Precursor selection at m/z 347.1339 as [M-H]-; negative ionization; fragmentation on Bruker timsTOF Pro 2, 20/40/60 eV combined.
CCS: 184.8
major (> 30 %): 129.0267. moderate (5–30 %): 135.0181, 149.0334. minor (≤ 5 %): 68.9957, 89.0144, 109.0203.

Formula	C14H19F3N4O3
Smiles	CNC(=O)C1(COC)CCCN1C(=O)Cn1ccc(C(F)(F)F)n1
